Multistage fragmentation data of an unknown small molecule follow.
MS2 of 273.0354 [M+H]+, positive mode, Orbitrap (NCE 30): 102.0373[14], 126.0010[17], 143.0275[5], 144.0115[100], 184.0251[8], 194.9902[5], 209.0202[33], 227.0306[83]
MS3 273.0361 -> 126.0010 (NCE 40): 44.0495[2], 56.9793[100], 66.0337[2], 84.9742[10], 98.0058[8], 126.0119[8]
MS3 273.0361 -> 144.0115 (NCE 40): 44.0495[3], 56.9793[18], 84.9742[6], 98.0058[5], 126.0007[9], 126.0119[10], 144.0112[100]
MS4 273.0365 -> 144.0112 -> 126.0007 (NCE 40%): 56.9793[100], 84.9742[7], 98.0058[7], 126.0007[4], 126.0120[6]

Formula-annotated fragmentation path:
C10H13N2O3S2+ -(C5H9NO2S)-> C5H4NOS+
C10H13N2O3S2+ -(C5H7NOS)-> C5H6NO2S+ -(H2O)-> C5H4NOS+
1. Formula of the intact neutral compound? C10H12N2O3S2
2. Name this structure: 3-(2-Methylthiazole-4-carboxamido)tetrahydrothiophene-3-carboxylic acid
3. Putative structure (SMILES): Cc1nc(C(=O)NC2(C(=O)O)CCSC2)cs1
